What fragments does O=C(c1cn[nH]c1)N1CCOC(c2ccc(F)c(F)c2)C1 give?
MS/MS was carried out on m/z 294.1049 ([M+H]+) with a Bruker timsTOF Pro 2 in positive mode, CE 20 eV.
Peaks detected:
S >30%: 95.025, 200.089 [C10H12F2NO+], 294.106 [C14H14F2N3O2+]
M 5-30%: 139.051 [C6H7N2O2+], 207.073
W <5%: 182.078 [C10H10F2N+], 185.041, 276.095 [C14H12F2N3O+]
